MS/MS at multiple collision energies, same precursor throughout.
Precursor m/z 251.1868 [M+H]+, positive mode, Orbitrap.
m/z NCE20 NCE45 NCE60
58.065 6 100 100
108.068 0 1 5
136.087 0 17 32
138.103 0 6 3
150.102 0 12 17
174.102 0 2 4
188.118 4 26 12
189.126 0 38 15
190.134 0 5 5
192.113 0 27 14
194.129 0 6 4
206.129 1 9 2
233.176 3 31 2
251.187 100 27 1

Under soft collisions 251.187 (C13H23N4O+) leads; under hard collisions 58.065 (C3H8N+) leads.
- MS2 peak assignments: 233.176 C13H21N4+, 192.113 C10H14N3O+, 189.126 C11H15N3+, 188.118 C11H14N3+, 150.102 C8H12N3+, 136.087 C7H10N3+, 58.065 C3H8N+
- Molecular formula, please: C13H22N4O
- Assigned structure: CCc1cc(N2CCC(O)(CN(C)C)C2)ncn1
